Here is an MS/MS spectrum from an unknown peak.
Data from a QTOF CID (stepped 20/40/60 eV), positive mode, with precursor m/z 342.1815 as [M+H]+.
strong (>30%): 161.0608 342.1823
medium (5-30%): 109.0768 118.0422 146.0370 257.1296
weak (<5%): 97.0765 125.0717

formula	C19H23N3O3
smiles	COc1ccc2oc(CNC3CCOC3c3cn(C)nc3C)cc2c1
